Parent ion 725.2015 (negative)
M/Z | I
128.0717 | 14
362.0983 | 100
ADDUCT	[2M-H]-
FORMULA	C17H18FN3O3S
SMILES	O=C(O)C1CCCN(C(=O)Nc2ncc(Cc3ccc(F)cc3)s2)C1
INSTRUMENT	Bruker timsTOF Pro 2
COLLISION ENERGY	20 eV
CCS	255.6
